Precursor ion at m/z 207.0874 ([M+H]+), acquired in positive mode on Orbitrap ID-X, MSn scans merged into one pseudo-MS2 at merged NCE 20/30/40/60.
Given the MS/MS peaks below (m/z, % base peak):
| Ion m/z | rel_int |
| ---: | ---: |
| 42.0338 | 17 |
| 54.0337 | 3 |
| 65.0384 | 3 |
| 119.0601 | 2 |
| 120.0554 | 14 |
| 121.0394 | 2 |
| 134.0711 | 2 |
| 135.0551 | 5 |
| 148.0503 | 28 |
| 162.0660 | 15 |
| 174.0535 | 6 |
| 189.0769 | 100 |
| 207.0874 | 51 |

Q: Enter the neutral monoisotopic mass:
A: 206.0804
Q: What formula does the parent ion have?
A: C9H11N4O2+
Q: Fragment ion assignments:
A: 189.0769 C9H9N4O+; 174.0535 C8H6N4O+
Q: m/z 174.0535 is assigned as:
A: C8H6N4O+
Q: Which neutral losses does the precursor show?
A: H2O (water) to 189.0769
Q: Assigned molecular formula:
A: C9H10N4O2
Q: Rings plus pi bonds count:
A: 7
Q: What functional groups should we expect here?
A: carboxylic acid, pyrazole
Q: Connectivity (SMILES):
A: Cn1cc(-c2nn(C)cc2C(=O)O)cn1
